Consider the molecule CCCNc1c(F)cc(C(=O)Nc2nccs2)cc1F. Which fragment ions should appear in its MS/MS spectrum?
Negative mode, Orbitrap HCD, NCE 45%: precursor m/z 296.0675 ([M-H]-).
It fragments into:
over 30%: 97.9940,238.0797 | 5 to 30%: 195.0248 | up to 5%: 41.9981,296.0684
